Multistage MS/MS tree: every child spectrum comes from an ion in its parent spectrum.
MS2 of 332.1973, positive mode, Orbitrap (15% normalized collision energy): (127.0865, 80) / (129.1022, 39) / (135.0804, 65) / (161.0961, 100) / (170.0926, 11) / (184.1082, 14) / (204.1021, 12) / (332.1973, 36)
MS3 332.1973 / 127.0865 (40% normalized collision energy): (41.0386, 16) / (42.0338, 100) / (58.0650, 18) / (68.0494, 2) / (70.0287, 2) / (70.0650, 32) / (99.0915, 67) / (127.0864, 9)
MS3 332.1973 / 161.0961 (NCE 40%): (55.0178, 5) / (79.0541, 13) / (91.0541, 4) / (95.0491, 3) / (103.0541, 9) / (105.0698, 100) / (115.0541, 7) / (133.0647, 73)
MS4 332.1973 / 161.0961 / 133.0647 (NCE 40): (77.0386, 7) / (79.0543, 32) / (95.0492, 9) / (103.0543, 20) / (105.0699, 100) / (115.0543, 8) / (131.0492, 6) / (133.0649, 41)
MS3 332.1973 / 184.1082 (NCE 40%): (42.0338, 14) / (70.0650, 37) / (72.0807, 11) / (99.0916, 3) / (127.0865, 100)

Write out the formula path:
C18H26N3O3+, minus C12H15NO2 gives C6H11N2O+
C18H26N3O3+, minus C7H13N3O2 gives C11H13O+, minus C2H4 gives C9H9O+
C18H26N3O3+, minus C10H12O gives C8H14N3O2+
{"adduct": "[M+H]+", "formula": "C18H25N3O3", "smiles": "CCOc1ccc(C2CC2NC(=O)N2CC(=O)N(C)C(C)C2)cc1", "name": "N-[(1R,2S)-2-(4-ethoxyphenyl)cyclopropyl]-3,4-dimethyl-5-oxopiperazine-1-carboxamide"}
